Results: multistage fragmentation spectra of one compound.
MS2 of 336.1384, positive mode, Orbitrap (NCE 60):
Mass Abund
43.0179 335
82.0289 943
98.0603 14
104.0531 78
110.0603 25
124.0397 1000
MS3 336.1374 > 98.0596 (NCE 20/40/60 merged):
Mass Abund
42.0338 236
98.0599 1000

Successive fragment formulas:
C16H22N3O3S+ -(C11H14N2O2S)-> C5H8NO+
What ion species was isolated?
[M+H]+
State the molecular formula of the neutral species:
C16H21N3O3S
What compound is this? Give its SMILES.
Cc1noc(C)c1C(=O)NCC(c1ccoc1)N1CCSCC1
